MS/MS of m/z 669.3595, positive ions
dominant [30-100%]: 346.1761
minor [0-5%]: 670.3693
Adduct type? [2M+Na]+
Formula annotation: C17H21N7
What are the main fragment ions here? 346.1761 C17H21N7Na+
Instrument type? Bruker timsTOF Pro 2
Which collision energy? 20/40/60 eV combined
CCS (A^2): 282.0
